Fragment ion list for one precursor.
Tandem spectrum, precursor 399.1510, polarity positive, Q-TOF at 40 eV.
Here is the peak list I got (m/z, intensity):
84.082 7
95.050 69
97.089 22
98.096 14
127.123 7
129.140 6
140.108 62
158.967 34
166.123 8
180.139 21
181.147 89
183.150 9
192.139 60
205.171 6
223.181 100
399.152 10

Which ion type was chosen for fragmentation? [M+H]+
Suggest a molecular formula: C19H27ClN2O3S
Structure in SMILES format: CNCC1CCCN(C(=O)C2(S(=O)(=O)c3ccc(Cl)cc3)CCCC2)C1
